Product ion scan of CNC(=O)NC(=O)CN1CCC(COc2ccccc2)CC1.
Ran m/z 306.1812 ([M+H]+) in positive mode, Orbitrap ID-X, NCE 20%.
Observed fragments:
strong (>30%): 275.139 [C15H19N2O3+]
medium (5-30%): 306.181 [C16H24N3O3+] 249.160 [C14H21N2O2+] 204.138 [C13H18NO+] 181.097 [C9H13N2O2+]
